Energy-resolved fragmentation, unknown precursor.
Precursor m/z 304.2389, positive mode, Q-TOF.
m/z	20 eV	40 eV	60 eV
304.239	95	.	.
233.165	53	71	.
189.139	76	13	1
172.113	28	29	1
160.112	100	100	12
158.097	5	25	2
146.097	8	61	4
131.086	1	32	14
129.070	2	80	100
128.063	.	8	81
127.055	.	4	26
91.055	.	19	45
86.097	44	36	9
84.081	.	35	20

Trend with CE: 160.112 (C11H14N+) dominant early, 129.070 (C10H9+) dominant late.
Question: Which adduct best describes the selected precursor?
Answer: [M+H]+
Question: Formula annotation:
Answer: C18H29N3O
Question: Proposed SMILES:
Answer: OC(CN1CC(CN)C(c2ccccc2)C1)CN(C)C1CC1
Question: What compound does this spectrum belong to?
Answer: 1-[(3R,4R)-3-(aminomethyl)-4-phenylpyrrolidin-1-yl]-3-[cyclopropyl(methyl)amino]propan-2-ol
